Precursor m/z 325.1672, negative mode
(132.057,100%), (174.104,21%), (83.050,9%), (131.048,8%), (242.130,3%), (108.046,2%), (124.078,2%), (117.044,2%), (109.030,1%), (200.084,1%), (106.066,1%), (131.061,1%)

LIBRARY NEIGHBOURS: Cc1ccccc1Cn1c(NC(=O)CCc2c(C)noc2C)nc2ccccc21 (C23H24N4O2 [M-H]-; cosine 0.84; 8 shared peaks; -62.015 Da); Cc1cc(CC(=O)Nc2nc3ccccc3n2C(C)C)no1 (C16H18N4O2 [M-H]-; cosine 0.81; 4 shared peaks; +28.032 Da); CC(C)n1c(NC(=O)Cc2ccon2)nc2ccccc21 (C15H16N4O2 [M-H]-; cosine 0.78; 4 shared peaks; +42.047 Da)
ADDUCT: [M-H]-
CANDIDATE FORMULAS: C18H22N4O2 (+0.6 ppm), C14H27FO7 (+1.2 ppm), C18H30OS2 (+2.1 ppm), C11H19FN10O (+5.3 ppm), C13H28FN2O4P (-8.0 ppm); 32 CHNOPSFCl formulas within 10 ppm
FORMULA: C18H22N4O2
NAME: 3-(3,5-dimethyl-1,2-oxazol-4-yl)-N-(1-propyl-1H-1,3-benzodiazol-2-yl)propanamide
SMILES: CCCn1c(NC(=O)CCc2c(C)noc2C)nc2ccccc21
INSTRUMENT: Bruker timsTOF Pro 2
COLLISION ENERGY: 40 eV
CCS: 181.7
